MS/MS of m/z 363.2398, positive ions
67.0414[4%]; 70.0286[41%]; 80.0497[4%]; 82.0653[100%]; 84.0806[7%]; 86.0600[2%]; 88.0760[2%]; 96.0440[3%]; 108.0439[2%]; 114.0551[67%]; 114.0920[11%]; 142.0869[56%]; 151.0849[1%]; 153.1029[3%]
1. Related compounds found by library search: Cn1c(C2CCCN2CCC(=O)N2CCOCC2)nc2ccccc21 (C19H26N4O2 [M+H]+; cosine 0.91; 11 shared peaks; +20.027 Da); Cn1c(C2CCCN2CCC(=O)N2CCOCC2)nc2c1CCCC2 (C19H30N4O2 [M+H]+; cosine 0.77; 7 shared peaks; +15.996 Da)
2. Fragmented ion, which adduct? [M+H]+
3. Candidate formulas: C16H31FN4O4 (-1.1 ppm), C19H30N4O3 (+2.0 ppm), C17H27FN8 (-4.8 ppm), C19H33ClF2N2 (+6.9 ppm), C16H32ClFN6 (-9.9 ppm); 23 CHNOPSFCl formulas within 10 ppm
4. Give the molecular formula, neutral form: C19H30N4O3
5. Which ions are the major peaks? 142.0869 C7H12NO2+, 114.0920 C6H12NO+, 114.0551 C5H8NO2+, 82.0653 C5H8N+, 70.0286 C3H4NO+
6. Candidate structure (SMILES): CN(C)Cc1cc(OC2CCN(CCC(=O)N3CCOCC3)C2)ccn1
7. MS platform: Bruker timsTOF Pro 2
8. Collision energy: 60 eV
9. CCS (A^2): 183.3
